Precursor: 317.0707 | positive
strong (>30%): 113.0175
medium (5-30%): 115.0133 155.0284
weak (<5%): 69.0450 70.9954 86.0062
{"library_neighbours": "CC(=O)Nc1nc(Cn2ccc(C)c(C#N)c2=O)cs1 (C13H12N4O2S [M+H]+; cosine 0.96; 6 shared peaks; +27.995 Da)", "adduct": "[M+H]+", "candidate_formulas": "C14H12N4O3S (+1.3 ppm), C16H13ClF4 (-2.4 ppm), C11H14Cl2N6O (+8.9 ppm); 77 CHNOPSFCl formulas within 10 ppm", "formula": "C14H12N4O3S", "smiles": "CC(=O)Nc1nc(Cn2c(-c3ccccc3)noc2=O)cs1", "name": "N-{4-[(5-oxo-3-phenyl-4,5-dihydro-1,2,4-oxadiazol-4-yl)methyl]-1,3-thiazol-2-yl}acetamide", "instrument": "Bruker timsTOF Pro 2", "collision_energy": "40 eV", "ccs": "172.1"}
